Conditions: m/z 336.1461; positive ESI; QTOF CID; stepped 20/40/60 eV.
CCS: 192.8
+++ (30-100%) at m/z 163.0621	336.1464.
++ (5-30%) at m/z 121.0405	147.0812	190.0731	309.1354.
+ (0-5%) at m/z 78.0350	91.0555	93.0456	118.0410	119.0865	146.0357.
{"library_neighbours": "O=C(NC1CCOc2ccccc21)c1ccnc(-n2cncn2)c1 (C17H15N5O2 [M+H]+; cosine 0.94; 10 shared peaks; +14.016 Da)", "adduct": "[M+H]+", "formula": "C18H17N5O2", "fragments": "190.0731 C8H8N5O+, 147.0812 C10H11O+, 121.0405 C6H5N2O+", "diagnostic_ions": "91.0555 = benzyl/tropylium", "smiles": "c1ncn(-c2cc(C(=O)NC3CCCOc4ccccc43)ccn2)n1"}
